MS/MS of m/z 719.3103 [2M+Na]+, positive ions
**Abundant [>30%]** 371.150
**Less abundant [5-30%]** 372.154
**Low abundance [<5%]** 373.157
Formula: C17H21FN4O3. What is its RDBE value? 9. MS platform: Bruker timsTOF Pro 2. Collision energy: 40 eV. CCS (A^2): 266.1.
